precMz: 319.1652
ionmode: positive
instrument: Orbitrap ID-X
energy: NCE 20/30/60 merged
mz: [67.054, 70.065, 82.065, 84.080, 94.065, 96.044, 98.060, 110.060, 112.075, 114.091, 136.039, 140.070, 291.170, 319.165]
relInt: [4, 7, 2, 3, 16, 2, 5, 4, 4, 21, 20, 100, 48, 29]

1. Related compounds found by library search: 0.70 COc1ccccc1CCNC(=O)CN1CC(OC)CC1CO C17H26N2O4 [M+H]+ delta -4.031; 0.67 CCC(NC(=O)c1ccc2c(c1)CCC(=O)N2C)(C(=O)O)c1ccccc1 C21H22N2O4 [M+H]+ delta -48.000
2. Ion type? [M+H]+
3. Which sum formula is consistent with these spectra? C17H22N2O4
4. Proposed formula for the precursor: C17H23N2O4+
5. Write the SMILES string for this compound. CCCOc1ccccc1N1C(=O)CC(N2CCOCC2)C1=O
